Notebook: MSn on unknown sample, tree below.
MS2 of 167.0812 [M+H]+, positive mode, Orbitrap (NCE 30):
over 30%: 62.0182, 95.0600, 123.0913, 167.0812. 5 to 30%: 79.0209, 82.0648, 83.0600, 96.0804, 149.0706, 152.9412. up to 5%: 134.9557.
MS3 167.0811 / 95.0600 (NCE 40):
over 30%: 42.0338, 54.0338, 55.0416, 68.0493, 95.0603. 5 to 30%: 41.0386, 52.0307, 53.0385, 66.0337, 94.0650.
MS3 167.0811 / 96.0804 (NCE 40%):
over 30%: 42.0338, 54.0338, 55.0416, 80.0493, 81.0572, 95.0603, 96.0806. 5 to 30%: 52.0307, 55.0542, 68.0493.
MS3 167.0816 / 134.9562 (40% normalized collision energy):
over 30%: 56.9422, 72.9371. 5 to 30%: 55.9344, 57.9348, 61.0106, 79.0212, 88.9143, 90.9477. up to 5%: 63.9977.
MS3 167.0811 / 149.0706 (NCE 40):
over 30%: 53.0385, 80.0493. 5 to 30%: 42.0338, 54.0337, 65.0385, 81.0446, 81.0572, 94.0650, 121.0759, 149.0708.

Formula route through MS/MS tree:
C8H11N2O2+, minus C3H4O2 gives C5H7N2+
C8H11N2O2+, minus H2O gives C8H9N2O+
- Proposed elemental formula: C8H10N2O2
- Annotated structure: Cn1ncc(C(=O)O)c1C1CC1
